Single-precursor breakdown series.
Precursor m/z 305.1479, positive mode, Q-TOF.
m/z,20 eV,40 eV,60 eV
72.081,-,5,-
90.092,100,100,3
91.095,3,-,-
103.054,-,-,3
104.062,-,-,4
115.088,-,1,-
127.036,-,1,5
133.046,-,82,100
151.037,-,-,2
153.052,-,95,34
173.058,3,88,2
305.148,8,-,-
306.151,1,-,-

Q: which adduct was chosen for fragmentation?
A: [M+H]+
Q: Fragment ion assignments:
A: 173.058 C9H8F3+, 90.092 C4H12NO+
Q: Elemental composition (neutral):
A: C14H19F3N2O2
Q: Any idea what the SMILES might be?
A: CCC(CO)NC(=O)NC(C)c1ccc(C(F)(F)F)cc1
